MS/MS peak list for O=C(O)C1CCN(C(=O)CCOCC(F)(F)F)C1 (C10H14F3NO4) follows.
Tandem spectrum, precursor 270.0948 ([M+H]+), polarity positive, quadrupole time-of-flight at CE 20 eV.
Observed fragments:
270.0952 100 C10H15F3NO4+
116.0711 69 C5H10NO2+
98.0604 22 C5H8NO+
170.0817 20 C8H12NO3+
252.0845 11 C10H13F3NO3+
155.0317 8 C5H6F3O2+
70.0653 6 C4H8N+
152.0706 4 C8H10NO2+
142.0502 4 C6H8NO3+
113.0212 3 C3H4F3O+
CCS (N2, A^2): 153.4
